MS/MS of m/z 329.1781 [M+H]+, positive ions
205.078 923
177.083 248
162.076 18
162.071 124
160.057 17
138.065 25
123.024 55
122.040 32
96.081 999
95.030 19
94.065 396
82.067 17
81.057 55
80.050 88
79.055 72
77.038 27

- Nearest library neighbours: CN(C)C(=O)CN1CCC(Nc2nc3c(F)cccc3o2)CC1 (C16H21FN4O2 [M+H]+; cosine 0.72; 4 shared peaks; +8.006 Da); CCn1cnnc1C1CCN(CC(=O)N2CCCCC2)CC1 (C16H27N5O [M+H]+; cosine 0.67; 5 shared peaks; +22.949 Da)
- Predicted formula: C18H21FN4O
- Main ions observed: 205.078 C11H10FN2O+; 177.083 C10H10FN2+; 96.081 C6H10N+; 94.065 C6H8N+; 80.050 C5H6N+
- Assigned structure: CC1(c2nnc(-c3cccc(F)c3)o2)CN(CC23CNCC2C3)C1
- Which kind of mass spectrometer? Bruker timsTOF Pro 2
- Which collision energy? 40 eV
- CCS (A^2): 181.3
